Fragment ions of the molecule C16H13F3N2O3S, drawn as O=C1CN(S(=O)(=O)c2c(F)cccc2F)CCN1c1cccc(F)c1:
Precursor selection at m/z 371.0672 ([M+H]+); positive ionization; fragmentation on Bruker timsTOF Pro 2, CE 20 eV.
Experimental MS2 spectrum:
# TALL (over 30%)
150.0719 [C9H9FN+],165.0829,166.0905 [C9H11FN2+],343.0731 [C15H14F3N2O2S+],371.0676 [C16H14F3N2O3S+]
# MEDIUM (5 to 30%)
193.0775 [C10H10FN2O+]
# SHORT (up to 5%)
136.0561 [C8H7FN+],138.0719 [C8H9FN+],148.0565
CCS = 176.5
